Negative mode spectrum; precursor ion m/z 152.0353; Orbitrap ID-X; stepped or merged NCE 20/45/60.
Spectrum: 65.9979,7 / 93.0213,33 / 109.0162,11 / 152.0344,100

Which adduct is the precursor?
[M-H]-
Provide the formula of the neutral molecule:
C7H7NO3
Q: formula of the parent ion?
C7H6NO3-
Fragment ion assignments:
93.0213 C5H3NO-
Q: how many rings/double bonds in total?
5
Putative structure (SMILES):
COC(=O)c1ccc(O)cn1
